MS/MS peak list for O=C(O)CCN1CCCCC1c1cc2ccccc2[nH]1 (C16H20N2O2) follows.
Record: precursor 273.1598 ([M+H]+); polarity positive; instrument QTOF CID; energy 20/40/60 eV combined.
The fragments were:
above 30% of base peak: 184.1132
5-30%: 128.0576	129.0703	130.0663	143.0742	156.0825	168.0816	169.0889	273.1607
below 5%: 142.0734	154.0660	167.0751
